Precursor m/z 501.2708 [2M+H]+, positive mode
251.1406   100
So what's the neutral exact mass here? 250.1317. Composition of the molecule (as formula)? C13H18N2O3. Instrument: Bruker timsTOF Pro 2. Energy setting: 20 eV. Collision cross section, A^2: 226.9.
